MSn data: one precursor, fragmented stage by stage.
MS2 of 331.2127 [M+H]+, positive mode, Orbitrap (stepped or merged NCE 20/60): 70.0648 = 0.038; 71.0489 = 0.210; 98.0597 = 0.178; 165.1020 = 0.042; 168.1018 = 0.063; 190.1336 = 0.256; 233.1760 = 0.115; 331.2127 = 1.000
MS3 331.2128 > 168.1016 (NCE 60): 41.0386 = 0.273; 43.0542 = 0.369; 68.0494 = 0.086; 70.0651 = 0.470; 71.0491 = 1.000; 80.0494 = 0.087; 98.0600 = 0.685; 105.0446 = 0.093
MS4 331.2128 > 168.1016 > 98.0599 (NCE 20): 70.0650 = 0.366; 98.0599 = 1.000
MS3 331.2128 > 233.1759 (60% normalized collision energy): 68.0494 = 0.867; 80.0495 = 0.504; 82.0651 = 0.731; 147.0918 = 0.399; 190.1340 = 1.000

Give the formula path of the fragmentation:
C18H27N4O2+ -(C9H13N3)-> C9H14NO2+ -(C4H6O)-> C5H8NO+
C18H27N4O2+ -(C5H6O2)-> C13H21N4+
1. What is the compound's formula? C18H26N4O2
2. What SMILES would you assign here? Cc1nc(C2CC2)nc(N2CCN(C(=O)C3CCCO3)CC2)c1C
